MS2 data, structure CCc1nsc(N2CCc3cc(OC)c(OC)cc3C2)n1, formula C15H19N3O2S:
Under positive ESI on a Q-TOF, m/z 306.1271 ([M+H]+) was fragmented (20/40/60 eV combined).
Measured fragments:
88.022 (9) 115.033 (9) 142.044 (31) 165.091 (13) 177.085 (9) 192.102 (16) 306.128 (100)
